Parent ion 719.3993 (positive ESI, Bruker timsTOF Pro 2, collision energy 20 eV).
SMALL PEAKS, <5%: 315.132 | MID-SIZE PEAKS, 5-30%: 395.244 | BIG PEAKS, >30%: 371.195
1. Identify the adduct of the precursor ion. [2M+Na]+
2. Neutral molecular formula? C19H28N2O4
3. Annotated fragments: 371.195 C19H28N2NaO4+
4. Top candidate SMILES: COc1ccc(CNC(=O)N2CCC(C(=O)OC(C)(C)C)CC2)cc1
